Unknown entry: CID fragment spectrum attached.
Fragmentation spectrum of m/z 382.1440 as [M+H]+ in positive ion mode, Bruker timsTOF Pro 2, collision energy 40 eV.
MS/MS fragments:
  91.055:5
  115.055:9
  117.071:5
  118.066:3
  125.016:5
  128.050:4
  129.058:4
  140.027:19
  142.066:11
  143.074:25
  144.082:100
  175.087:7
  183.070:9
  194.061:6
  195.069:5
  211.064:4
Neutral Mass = 381.1356
Formula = C20H20ClN5O
Rdbe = 13
Groups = lactam, tertiary amine, benzene ring, piperazine, aryl chloride
Smiles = Cc1ccccc1-n1cc(CN2CCNC(=O)C2c2ccccc2Cl)nn1
